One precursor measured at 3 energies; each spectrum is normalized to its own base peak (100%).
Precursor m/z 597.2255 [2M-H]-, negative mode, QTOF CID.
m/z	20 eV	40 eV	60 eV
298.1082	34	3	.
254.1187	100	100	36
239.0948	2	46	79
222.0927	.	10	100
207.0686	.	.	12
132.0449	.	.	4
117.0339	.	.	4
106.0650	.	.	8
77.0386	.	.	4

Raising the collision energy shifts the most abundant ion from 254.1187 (C16H16NO2-) to 222.0927 (C15H12NO-).
fragments: 298.1082 C17H16NO4-, 254.1187 C16H16NO2-, 222.0927 C15H12NO-
formula: C17H17NO4
smiles: COC(C(=O)Nc1cccc(CC(=O)O)c1)c1ccccc1
